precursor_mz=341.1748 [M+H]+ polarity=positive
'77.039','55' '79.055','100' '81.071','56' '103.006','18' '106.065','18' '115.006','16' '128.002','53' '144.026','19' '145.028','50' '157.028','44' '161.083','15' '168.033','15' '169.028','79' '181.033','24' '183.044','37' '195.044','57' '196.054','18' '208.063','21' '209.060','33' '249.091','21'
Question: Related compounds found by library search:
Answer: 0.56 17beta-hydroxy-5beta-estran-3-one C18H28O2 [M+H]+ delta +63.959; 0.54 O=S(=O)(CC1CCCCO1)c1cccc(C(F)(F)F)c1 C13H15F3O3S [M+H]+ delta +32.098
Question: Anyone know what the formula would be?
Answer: C16H25ClN4O2
Question: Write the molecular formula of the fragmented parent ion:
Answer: C16H26ClN4O2+
Question: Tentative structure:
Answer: CC(O)(CNc1ncc(Cl)c(NCC(C)(O)C2CC2)n1)C1CC1
Question: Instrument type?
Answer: Bruker timsTOF Pro 2
Question: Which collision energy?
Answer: 60 eV
Question: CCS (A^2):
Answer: 187.2
